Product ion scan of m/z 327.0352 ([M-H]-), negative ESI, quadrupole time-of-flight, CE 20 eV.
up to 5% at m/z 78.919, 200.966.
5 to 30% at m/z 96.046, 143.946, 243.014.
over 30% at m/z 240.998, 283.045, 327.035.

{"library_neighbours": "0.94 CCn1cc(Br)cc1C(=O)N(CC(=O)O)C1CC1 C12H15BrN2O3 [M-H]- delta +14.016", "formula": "C13H17BrN2O3", "fragments": "283.045 C12H16BrN2O-; 243.014 C9H12BrN2O-; 240.998 C9H10BrN2O-; 200.966 C6H6BrN2O-; 143.946 C4H3BrN-; 96.046 C5H6NO-; 78.919 Br-", "groups": "carboxylic acid; amide; aryl bromide", "smiles": "CC(C)n1cc(Br)cc1C(=O)N(CC(=O)O)C1CC1", "name": "2-{1-[4-bromo-1-(propan-2-yl)-1H-pyrrol-2-yl]-N-cyclopropylformamido}acetic acid"}
